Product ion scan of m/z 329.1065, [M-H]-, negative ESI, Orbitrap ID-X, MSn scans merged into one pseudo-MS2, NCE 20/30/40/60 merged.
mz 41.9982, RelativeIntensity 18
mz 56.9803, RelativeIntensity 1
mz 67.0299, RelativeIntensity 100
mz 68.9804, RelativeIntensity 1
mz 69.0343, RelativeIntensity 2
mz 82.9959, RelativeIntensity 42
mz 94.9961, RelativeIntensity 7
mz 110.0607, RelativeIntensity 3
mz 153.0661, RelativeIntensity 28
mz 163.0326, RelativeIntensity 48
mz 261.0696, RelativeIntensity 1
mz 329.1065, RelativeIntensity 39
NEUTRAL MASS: 330.1150
FORMULA: C16H18N4O2S
FRAGMENTS: 163.0326 C8H7N2S-, 82.9959 C4H3S-, 67.0299 C3H3N2-
SMILES: Cc1noc(C)c1CC(=O)NCC(c1cccs1)n1cccn1
